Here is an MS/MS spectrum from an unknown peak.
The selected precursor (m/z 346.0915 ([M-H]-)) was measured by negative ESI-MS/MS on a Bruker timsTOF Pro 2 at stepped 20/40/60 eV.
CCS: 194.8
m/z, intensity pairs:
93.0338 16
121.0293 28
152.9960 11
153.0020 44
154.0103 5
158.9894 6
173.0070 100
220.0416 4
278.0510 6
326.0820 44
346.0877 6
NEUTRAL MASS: 347.0991
PRECURSOR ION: C18H17FNO3S-
FRAGMENTS: 326.0820 C18H16NO3S-, 93.0338 C6H5O-
NEUTRAL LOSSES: FH (hydrogen fluoride) to 326.0820
FORMULA: C18H18FNO3S
RDBE: 10
GROUPS: amide, sulfone, benzene ring, aryl fluoride
SMILES: c1cccc(C(NC(=O)CS(=O)(=O)c2ccccc2F)C2CC2)c1
